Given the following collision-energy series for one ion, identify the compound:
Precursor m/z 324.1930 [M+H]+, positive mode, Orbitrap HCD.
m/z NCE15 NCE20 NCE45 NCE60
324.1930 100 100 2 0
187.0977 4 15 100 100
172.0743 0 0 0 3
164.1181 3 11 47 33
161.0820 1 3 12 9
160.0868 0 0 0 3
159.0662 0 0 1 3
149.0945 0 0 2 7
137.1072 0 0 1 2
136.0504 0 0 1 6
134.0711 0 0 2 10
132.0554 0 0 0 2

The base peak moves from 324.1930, C17H22N7+, at the lowest energy to 187.0977, C10H11N4+, at the highest.
Top-ranked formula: C17H21N7. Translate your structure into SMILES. CCc1c(C)ncnc1N1CCN(c2nccn3nccc23)CC1.
